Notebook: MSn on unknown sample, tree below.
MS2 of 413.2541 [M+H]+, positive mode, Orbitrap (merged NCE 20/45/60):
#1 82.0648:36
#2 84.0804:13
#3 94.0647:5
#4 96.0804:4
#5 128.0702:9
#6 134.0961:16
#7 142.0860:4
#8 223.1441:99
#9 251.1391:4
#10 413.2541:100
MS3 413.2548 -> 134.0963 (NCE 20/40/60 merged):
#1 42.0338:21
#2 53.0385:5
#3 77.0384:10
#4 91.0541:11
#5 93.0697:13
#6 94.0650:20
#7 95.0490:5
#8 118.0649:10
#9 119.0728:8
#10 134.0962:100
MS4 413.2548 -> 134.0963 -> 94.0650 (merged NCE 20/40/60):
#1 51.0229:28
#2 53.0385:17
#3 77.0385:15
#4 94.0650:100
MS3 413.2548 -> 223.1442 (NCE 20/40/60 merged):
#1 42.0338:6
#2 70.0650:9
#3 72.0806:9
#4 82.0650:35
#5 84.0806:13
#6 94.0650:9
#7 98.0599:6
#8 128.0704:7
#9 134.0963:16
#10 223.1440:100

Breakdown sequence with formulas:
C23H33N4O3+ -(C14H21N3O3)-> C9H12N+ -(C3H4)-> C6H8N+
C23H33N4O3+ -(C11H14N2O)-> C12H19N2O2+
Which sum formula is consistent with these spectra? C23H32N4O3
In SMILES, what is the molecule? CN1CC2(CC3CCC(C2)N3CC(=O)N2CCN(c3ccccc3)CC2)OCC1=O
